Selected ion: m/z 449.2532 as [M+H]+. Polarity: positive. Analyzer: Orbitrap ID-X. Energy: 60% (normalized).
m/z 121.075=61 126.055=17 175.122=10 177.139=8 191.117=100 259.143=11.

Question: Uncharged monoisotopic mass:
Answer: 448.2474
Question: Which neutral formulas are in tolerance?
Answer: C12H37N10O4PS (+0.4 ppm), C16H30F2N10O3 (-2.5 ppm), C26H32N4O3 (-3.4 ppm); 56 CHNOPSFCl formulas within 5 ppm
Question: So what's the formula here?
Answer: C26H32N4O3
Question: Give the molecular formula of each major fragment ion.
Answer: 259.143 C15H19N2O2+, 191.117 C11H15N2O+, 175.122 C11H15N2+, 126.055 C6H8NO2+, 121.075 C7H9N2+
Question: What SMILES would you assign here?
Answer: Cc1cccc(N2CCN(C(=O)C3CC(=O)N(c4cccc(NC(=O)C(C)C)c4)C3)CC2)c1
Question: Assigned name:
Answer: 2-METHYL-N-(3-{4-[4-(3-METHYLPHENYL)PIPERAZINE-1-CARBONYL]-2-OXOPYRROLIDIN-1-YL}PHENYL)PROPANAMIDE
